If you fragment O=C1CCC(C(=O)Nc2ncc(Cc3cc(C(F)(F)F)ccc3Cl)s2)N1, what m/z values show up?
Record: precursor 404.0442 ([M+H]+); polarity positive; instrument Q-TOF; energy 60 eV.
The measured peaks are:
mz,intensity
84.0445,31
100.0090,3
138.0260,3
143.0065,5
158.0336,4
193.0033,100
196.0155,3
215.0140,3
216.0213,3
291.0093,8
293.0117,33
304.0167,6
331.0277,21
Collision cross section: 194.3
